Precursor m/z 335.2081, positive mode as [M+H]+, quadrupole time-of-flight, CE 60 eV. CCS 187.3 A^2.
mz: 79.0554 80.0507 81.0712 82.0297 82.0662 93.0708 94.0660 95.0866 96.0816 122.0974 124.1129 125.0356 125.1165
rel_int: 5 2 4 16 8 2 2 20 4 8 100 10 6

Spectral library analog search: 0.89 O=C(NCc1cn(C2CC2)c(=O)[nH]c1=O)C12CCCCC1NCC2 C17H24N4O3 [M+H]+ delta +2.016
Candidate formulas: C17H26N4O3 (+1.0 ppm), C12H27ClN8O (+3.6 ppm), C15H25F3N4O (+8.3 ppm); 20 CHNOPSFCl formulas within 10 ppm
State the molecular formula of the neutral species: C17H26N4O3
Structure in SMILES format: CC(C)n1cc(CNC(=O)C23CCCCC2NCC3)c(=O)[nH]c1=O
